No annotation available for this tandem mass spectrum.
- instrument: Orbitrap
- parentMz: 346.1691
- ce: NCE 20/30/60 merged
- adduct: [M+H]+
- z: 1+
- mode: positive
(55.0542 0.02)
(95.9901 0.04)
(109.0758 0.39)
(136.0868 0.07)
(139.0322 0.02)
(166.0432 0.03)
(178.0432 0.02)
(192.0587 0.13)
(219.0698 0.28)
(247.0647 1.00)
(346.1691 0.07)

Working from [M+H]+: M = 346.1691 - 1.0073 = 345.1618 Da.
A 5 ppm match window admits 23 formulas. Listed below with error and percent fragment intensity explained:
C17H23N5OS -1.5 ppm, 100%
C11H22F3N5O4 -1.6 ppm, 74%
C12H26F2N3O4P -3.1 ppm, 74%
The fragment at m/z 95.9901 argues against C11H22F3N5O4, since only C17H23N5OS gives a fit, namely C4H2NS+.
Fragments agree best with C17H23N5OS, which has 9 rings plus double bonds and a -1.5 ppm error.
Fragments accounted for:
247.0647 C11H11N4OS+, loss of C6H13N
219.0698 C10H11N4S+, loss of C7H13NO
192.0587 C9H10N3S+, loss of C8H14N2O
166.0432 C7H8N3S+, loss of C10H16N2O
95.9901 C4H2NS+, loss of C13H22N4O
Candidate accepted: Cc1cc(C)nn1-c1cc(SCC(=O)NC2CCCCC2)ncn1, C17H23N5OS.
